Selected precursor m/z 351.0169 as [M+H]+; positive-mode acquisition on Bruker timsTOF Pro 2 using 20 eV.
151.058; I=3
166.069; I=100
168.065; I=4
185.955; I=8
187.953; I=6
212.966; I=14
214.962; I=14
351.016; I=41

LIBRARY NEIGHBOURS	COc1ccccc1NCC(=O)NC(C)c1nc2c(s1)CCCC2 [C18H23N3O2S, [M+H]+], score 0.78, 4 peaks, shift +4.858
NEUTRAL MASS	350.0088
FORMULA	C15H15BrN2OS
PRECURSOR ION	C15H16BrN2OS+
GROUPS	amide; pyridine; thiophene; aryl bromide
SMILES	CCC1c2ccsc2CCN1C(=O)c1cncc(Br)c1
